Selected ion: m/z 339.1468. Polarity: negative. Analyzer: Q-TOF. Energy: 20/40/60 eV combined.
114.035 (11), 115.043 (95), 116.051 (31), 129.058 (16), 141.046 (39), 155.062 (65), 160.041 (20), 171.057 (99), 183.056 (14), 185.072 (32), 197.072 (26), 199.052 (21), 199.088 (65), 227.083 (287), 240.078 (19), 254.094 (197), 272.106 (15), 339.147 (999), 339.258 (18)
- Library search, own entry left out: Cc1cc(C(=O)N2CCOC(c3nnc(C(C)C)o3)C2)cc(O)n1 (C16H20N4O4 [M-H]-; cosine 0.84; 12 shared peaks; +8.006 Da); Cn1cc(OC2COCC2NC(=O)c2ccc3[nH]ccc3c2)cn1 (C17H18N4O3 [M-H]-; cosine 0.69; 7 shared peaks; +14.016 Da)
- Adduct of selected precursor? [M-H]-
- Predicted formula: C18H20N4O3
- Any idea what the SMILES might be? CC(C)c1nnc(C2CN(C(=O)c3ccc4cc[nH]c4c3)CCO2)o1
